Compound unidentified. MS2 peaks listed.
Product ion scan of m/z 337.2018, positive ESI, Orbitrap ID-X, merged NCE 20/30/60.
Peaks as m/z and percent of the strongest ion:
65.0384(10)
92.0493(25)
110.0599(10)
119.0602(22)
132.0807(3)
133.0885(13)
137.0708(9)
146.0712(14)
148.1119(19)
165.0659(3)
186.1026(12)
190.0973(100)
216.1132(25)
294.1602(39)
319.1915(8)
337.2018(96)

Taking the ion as [M+H]+, the neutral mass is 337.2018 - 1.0073 = 336.1945 Da.
We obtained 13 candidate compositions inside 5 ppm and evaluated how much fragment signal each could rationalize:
C10H22F2N10O -0.3 ppm, 42%
C20H24N4O -1.5 ppm, 99%
C17H25FN4O2 -4.9 ppm, 85%
Consensus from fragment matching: C20H24N4O (-1.5 ppm error, RDBE 11).
Going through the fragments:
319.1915 C20H23N4+, loss of water (H2O)
294.1602 C18H20N3O+, loss of C2H5N
216.1132 C12H14N3O+, loss of C8H11N
190.0973 C10H12N3O+, loss of C10H13N
186.1026 C11H12N3+, loss of C9H13NO
148.1119 C10H14N+, loss of C10H11N3O
146.0712 C8H8N3+, loss of C12H17NO
133.0885 C9H11N+, loss of C11H14N3O
119.0602 C7H7N2+, loss of C13H18N2O
Proposed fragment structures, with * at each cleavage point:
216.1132 *CCN(CC*)C(=O)c1cc(C2CC2)ncn1
119.0602 *c1cc(C2CC2)ncn1
Verdict: Cc1ccc(C)c(N2CCN(C(=O)c3cc(C4CC4)ncn3)CC2)c1 (formula C20H24N4O).
